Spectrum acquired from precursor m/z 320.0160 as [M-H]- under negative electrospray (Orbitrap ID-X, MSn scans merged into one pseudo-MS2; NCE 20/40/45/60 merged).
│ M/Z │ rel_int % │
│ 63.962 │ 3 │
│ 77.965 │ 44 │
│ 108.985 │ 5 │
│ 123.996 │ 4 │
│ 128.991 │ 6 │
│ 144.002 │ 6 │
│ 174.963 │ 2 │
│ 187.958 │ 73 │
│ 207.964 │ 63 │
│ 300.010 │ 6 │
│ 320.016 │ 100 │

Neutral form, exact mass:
321.0238
Elemental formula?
C12H13ClFNO4S
Give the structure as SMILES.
O=C(O)C1CCC(NS(=O)(=O)c2ccc(Cl)cc2F)C1
